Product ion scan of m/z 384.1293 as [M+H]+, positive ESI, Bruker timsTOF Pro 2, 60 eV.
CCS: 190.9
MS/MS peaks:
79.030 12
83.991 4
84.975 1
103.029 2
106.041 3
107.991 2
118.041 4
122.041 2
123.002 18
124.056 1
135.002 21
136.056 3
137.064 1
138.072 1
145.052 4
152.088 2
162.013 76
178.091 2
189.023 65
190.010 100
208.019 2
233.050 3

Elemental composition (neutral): C19H18FN5OS. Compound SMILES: c1(-c2cnccn2)nc(C(=O)N2CCN(c3ccccc3F)CC2C)cs1.
